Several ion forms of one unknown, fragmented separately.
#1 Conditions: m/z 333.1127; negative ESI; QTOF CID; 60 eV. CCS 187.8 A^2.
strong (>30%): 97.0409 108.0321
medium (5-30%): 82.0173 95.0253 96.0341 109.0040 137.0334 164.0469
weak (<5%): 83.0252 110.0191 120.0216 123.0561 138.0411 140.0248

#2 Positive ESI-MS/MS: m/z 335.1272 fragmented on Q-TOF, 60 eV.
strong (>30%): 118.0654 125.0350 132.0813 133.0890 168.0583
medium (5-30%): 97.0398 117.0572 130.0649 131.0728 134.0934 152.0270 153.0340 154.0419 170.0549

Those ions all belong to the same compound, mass 334.1200 from 333.1127 as [M-H]-; 334.1199 from 335.1272 as [M+H]+.
1. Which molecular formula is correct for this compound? C16H19ClN4O2
2. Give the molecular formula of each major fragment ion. from the [M+H]+ precursor, 168.0583 C9H11ClN+, 133.0890 C9H11N+, 132.0813 C9H10N+, 125.0350 C5H5N2O2+, 118.0654 C8H8N+
3. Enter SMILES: Cc1c(Cl)cccc1N1CCN(C(=O)c2c[nH]c(=O)n2C)CC1
